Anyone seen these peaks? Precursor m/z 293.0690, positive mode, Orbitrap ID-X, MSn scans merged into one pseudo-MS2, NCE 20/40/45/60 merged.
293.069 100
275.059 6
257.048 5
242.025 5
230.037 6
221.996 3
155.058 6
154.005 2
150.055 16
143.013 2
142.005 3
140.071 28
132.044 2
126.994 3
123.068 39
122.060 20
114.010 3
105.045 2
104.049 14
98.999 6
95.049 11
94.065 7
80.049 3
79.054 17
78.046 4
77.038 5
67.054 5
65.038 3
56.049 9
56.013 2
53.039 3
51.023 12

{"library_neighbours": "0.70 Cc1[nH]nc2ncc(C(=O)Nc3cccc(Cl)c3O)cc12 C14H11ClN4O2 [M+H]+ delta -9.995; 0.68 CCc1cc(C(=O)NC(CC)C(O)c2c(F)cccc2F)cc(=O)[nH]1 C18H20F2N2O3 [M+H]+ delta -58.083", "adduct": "[M+H]+", "neutral_mass": "292.0615", "formula": "C14H13ClN2O3", "precursor_ion": "C14H14ClN2O3+", "neutral_losses": "H2O (water) to 275.059", "groups": "amide, phenol, benzene ring, pyridine, aryl chloride", "smiles": "CCc1cc(C(=O)Nc2ccc(Cl)cc2O)cc(=O)[nH]1"}
